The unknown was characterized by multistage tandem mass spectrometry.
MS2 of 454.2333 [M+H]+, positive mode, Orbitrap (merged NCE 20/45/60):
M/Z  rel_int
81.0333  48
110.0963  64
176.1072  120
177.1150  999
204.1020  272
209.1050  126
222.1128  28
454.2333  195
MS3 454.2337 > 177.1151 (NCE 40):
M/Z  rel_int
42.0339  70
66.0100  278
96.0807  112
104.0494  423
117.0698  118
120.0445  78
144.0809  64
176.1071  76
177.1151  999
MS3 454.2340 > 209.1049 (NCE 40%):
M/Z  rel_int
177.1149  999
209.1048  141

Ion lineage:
C25H32N3O5+ -(C14H17N2O4)-> C11H15NO+
What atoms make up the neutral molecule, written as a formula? C25H31N3O5
Ontology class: Organoheterocyclic compounds > Azoles
Name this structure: Cenerimod
What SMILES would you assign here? CCc1cc(-c2noc(-c3cc(OC)nc(C4CCCC4)c3)n2)cc(C)c1OCC(O)CO
